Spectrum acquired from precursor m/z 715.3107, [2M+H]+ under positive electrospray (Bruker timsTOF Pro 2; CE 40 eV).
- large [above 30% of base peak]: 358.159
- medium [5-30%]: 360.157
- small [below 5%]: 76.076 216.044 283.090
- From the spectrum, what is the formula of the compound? C19H23N3O2S
- Annotation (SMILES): Cc1ccc(-c2nc(C(=O)N3CC4OCCN(C)C4C3)cs2)c(C)c1
- Compound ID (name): 4-[(4aS,7aR)-4-methyl-octahydropyrrolo[3,4-b][1,4]oxazine-6-carbonyl]-2-(2,4-dimethylphenyl)-1,3-thiazole
